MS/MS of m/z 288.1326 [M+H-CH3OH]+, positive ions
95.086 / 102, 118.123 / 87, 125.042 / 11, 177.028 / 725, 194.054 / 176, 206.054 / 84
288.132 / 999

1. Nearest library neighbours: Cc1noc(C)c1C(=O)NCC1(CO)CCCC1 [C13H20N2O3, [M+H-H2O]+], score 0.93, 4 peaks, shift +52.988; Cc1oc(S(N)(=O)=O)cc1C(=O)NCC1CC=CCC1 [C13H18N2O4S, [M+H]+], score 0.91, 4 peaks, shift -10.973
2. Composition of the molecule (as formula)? C14H20F3N3O2
3. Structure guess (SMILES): C1CCCCC1(CNC(=O)c1cnn(CC(F)(F)F)c1)OC
4. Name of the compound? N-[(1-methoxycyclohexyl)methyl]-1-(2,2,2-trifluoroethyl)-1H-pyrazole-4-carboxamide
5. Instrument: Bruker timsTOF Pro 2
6. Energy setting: 20 eV
7. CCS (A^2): 164.0
